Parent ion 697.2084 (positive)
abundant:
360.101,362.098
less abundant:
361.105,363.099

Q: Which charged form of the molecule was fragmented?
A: [2M+Na]+
Q: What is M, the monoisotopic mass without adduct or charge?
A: 337.1106
Q: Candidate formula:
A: C15H17ClFN5O
Q: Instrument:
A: Bruker timsTOF Pro 2
Q: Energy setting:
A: stepped 20/40/60 eV
Q: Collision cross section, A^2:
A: 255.9
